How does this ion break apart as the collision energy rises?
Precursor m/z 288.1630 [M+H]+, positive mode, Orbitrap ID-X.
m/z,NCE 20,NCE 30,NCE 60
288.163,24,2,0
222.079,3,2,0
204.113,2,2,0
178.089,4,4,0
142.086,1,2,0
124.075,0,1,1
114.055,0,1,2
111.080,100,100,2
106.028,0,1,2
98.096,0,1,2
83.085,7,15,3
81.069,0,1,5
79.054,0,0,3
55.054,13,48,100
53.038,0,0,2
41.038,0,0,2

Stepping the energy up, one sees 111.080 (C7H11O+) lose its lead to 55.054 (C4H7+).
1. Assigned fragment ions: 111.080 C7H11O+; 83.085 C6H11+; 55.054 C4H7+
2. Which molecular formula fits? C14H25NO3S
3. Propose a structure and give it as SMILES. CCCC1(C(=O)N2CCCC(S(C)(=O)=O)CC2)CC1
